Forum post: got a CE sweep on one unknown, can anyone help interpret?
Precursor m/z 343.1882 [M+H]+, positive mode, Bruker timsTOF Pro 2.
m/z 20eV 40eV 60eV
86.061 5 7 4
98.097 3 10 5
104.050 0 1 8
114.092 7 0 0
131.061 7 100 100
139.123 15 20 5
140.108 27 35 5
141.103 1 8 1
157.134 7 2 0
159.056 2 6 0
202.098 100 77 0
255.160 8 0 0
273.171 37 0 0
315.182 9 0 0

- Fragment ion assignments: 140.108 C8H14NO+, 139.123 C8H15N2+
- Composition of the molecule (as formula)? C17H22N6O2
- Structure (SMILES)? CC(=O)N1CCN(C(=O)Cc2ccc(-n3cnnn3)cc2)C(C)(C)C1
